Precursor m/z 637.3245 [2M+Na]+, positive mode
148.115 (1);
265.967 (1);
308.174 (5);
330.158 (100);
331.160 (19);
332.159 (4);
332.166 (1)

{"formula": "C19H21N3O", "fragments": "330.158 C19H21N3NaO+", "groups": "aniline nitrogen; benzene ring", "smiles": "Cc1ccc(-c2nnc(C(C)Nc3cc(C)ccc3C)o2)cc1", "instrument": "Bruker timsTOF Pro 2", "collision_energy": "20 eV", "ccs": "242.9"}
